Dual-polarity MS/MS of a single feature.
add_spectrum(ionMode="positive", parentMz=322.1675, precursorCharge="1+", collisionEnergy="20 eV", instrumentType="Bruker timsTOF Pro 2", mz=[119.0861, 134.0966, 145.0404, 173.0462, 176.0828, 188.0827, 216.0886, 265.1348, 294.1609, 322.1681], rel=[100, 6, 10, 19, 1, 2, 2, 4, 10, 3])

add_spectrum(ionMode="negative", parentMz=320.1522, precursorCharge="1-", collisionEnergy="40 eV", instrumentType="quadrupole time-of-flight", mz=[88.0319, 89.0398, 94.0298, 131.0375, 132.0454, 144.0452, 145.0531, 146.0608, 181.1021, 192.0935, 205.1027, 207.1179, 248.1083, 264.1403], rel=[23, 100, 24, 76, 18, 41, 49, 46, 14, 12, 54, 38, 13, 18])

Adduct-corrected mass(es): 321.1602 from 322.1675 as [M+H]+, 321.1595 from 320.1522 as [M-H]-.
Formula: C18H19N5O
Fragments: from the [M-H]- precursor, 146.0608 C9H8NO-, 145.0531 C7H5N4-, 144.0452 C9H6NO-, 89.0398 C7H5-, 88.0319 C7H4-
Smiles: Cc1ccc(CN(C)C(=O)c2ccc(-c3nnn[nH]3)cc2)c(C)c1
